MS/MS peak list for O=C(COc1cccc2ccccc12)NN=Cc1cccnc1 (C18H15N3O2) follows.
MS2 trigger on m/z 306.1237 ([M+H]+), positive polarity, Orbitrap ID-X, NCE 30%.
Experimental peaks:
strong (>30%): 79.0415 [C5H5N+] 105.0446 [C6H5N2+] 122.0711 [C6H8N3+] 157.0646 [C11H9O+] 162.0660 [C8H8N3O+] 163.0739 [C8H9N3O+]
medium (5-30%): 106.0650
